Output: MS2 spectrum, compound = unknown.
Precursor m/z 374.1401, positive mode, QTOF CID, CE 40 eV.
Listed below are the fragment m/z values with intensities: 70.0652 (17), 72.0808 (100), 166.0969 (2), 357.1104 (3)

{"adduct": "[M+H]+", "precursor_ion": "C16H20N7O2S+", "fragments": "72.0808 C4H10N+, 70.0652 C4H8N+", "formula": "C16H19N7O2S", "rdbe": "11", "smiles": "CN(C)CCn1ccc(C(=O)Nc2nc(-c3c[nH]c(C(N)=O)c3)cs2)n1"}
